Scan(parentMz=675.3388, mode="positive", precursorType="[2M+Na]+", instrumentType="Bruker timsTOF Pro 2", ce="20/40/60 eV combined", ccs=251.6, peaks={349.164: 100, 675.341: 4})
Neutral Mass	326.1743
Formula	C18H22N4O2
Fragments	349.164 C18H22N4NaO2+
